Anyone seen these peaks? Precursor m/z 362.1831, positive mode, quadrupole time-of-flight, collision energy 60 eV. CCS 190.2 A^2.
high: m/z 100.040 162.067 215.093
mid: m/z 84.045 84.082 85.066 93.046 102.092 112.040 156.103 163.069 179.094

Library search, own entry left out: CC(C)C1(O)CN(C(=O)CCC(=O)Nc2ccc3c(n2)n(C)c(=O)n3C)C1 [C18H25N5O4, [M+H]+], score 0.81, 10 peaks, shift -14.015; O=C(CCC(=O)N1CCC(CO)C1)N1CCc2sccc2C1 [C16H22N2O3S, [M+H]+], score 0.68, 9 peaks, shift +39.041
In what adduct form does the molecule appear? [M+H]+
Possible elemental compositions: C12H26F3N5O2S (-0.3 ppm), C17H23N5O4 (+2.3 ppm), C14H27ClF3N3O2 (+4.0 ppm), C12H29FN3O6P (-5.5 ppm); 52 CHNOPSFCl formulas within 10 ppm
Proposed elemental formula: C17H23N5O4
Proposed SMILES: N(C(=O)CCC(=O)N1CCCC1CO)c1ccc2c(n1)n(C)c(=O)n2C
